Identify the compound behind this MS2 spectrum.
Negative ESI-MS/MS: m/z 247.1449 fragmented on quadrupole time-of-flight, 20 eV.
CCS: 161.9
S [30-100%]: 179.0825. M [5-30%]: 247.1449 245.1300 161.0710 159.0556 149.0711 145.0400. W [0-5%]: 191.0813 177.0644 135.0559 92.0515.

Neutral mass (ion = [M-H]-): 247.1449 + 1.0073 = 248.1522 Da.
At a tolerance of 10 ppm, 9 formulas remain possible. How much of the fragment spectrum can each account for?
C14H20N2O2 -1.2 ppm, 95%
C7H20N8S -4.0 ppm, 67%
C11H21FN2O3 -5.8 ppm, 68%
C12H25O3P -7.9 ppm, 66%
C13H25ClO2 -8.6 ppm, 66%
The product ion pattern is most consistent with C14H20N2O2 (mass error -1.2 ppm, RDBE 6).
Working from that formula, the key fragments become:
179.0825 C9H11N2O2-, loss of C5H8
161.0710 C9H9N2O-, loss of C5H10O
159.0556 C9H7N2O-, loss of C5H12O
149.0711 C8H9N2O-, loss of C6H10O
145.0400 C8H5N2O-, loss of C6H14O
Substructure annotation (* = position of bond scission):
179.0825 *Nc1ccccc1C(=O)NCCO
ID: C=CCCCNc1ccccc1C(=O)NCCO  FORMULA: C14H20N2O2
